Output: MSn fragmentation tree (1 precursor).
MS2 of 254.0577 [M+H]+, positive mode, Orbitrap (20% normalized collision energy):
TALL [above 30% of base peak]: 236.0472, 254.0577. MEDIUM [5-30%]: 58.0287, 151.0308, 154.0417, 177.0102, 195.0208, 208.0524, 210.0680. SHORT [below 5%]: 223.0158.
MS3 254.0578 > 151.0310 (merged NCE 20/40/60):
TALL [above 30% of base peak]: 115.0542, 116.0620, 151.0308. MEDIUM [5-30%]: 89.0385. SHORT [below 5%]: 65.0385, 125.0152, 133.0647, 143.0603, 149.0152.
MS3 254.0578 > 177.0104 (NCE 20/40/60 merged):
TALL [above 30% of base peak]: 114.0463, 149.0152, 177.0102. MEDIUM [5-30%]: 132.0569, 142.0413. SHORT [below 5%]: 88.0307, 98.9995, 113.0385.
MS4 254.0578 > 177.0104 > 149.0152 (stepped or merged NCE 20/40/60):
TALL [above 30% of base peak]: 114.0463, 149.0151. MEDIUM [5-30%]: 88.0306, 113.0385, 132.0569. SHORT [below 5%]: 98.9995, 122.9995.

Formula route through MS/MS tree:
C12H13ClNO3+ -(C3H5NO3)-> C9H8Cl+
C12H13ClNO3+ -(C2H7NO2)-> C10H6ClO+ -(CO)-> C9H6Cl+
Which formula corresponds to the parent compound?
C12H12ClNO3
Proposed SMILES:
CN1C(=O)CC(C(=O)O)C1c1cccc(Cl)c1
